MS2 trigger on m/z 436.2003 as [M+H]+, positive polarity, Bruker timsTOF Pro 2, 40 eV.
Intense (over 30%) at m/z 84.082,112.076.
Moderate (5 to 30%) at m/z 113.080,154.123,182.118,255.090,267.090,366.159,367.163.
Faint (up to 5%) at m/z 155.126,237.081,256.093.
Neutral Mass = 435.1925
Formula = C22H30ClN3O4
Fragments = 255.090 C12H16ClN2O2+; 112.076 C6H10NO+; 84.082 C5H10N+
Diagnostic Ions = 84.082 = tetrahydropyridinium (piperidine type)
Smiles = CCCC(=O)N1CCCC(C(=O)N2CCC(C(=O)Nc3cc(Cl)ccc3O)CC2)C1
